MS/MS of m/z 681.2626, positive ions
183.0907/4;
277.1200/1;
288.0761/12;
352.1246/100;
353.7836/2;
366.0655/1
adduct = [2M+Na]+
neutral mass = 329.1351
formula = C15H18F3N3O2
smiles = CC(=O)N1CCOC2CCN(c3ncccc3C(F)(F)F)CC21
name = 1-{6-[3-(trifluoromethyl)pyridin-2-yl]-octahydro-2H-pyrido[4,3-b][1,4]oxazin-4-yl}ethan-1-one
instrument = Bruker timsTOF Pro 2
collision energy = 60 eV
ccs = 239.0
